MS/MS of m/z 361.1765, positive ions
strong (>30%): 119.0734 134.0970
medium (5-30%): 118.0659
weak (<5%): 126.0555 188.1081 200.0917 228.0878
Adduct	[M+H]+
Formula	C19H24N2O5
Precursor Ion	C19H25N2O5+
Fragments	134.0970 C9H12N+, 119.0734 C8H9N+, 118.0659 C8H8N+
Groups	carboxylic acid, amide, lactam, benzene ring, morpholine
Name	2-{4-[1-(2-ethylphenyl)-5-oxopyrrolidine-3-carbonyl]morpholin-2-yl}acetic acid
Smiles	CCc1ccccc1N1CC(C(=O)N2CCOC(CC(=O)O)C2)CC1=O
Instrument	Bruker timsTOF Pro 2
Collision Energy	40 eV
Ccs	184.5
